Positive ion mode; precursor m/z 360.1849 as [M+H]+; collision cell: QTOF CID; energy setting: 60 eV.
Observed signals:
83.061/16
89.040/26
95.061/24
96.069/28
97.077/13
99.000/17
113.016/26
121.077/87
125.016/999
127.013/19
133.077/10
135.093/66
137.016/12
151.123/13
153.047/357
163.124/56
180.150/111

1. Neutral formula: C20H26ClN3O
2. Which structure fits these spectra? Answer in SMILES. Cn1ccnc1CC1CCCN(C(=O)C(C)(C)c2ccc(Cl)cc2)C1
3. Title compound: 2-(4-chlorophenyl)-2-methyl-1-{3-[(1-methyl-1H-imidazol-2-yl)methyl]piperidin-1-yl}propan-1-one
